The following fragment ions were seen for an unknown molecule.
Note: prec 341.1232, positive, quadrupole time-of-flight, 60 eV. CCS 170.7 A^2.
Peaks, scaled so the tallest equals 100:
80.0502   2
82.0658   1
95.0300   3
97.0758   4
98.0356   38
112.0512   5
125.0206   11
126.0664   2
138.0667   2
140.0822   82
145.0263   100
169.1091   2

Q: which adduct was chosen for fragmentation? [M+H]+. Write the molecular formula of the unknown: C15H15F3N4O2. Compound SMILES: C1CCN(C(=O)Cc2cc(F)c(F)cc2F)CC1c1nc(=O)[nH][nH]1.
